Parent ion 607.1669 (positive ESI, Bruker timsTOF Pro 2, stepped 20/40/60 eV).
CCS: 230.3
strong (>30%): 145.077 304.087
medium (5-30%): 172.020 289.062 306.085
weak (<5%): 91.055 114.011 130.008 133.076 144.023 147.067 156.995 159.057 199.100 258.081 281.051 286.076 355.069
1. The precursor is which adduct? [2M+H]+
2. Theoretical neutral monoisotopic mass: 303.0790
3. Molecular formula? C13H13N5O2S
4. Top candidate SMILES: Cc1cccc(-c2noc(Cn3cnnc3S(C)=O)n2)c1
